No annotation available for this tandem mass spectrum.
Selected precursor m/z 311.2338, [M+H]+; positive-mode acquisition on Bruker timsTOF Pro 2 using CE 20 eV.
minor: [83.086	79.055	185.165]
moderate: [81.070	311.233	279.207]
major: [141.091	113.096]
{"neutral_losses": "CH4O (methanol) to 279.207", "formula": "C17H30N2O3", "smiles": "COCCC1(C(=O)N2CCCN(C(=O)C(C)C)CC2)CCC1"}
